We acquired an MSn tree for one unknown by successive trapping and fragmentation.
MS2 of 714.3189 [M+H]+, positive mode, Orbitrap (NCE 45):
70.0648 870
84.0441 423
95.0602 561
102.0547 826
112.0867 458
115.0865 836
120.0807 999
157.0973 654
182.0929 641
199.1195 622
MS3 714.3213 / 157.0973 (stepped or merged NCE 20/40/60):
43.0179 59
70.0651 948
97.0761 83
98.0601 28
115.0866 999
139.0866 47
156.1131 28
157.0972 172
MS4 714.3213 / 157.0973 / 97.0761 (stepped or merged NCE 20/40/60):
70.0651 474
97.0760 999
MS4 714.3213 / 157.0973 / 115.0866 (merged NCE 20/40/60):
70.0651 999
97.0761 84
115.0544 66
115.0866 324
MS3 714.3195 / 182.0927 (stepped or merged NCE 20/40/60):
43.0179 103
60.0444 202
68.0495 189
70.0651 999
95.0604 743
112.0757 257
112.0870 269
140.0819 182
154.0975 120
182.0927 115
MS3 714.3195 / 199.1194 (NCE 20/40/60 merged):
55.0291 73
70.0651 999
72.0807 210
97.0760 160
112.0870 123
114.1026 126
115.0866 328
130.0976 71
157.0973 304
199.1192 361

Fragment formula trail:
C32H44N9O10+, minus C25H31N7O8 gives C7H13N2O2+, minus C2H4O2 gives C5H9N2+
C32H44N9O10+, minus C25H31N7O8 gives C7H13N2O2+, minus C2H2O gives C5H11N2O+
C32H44N9O10+, minus C24H32N6O8 gives C8H12N3O2+
C32H44N9O10+, minus C24H29N5O8 gives C8H15N4O2+
{"formula": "C32H43N9O10", "name": "RETF", "smiles": "C(NC(=O)C(CCC(=O)O)NC(=O)C(CCCN=C(N)N)NC(C)=O)(C(=O)NC(Cc1ccccc1)C(=O)Nc1ccc([N+](=O)[O-])cc1)C(C)O"}
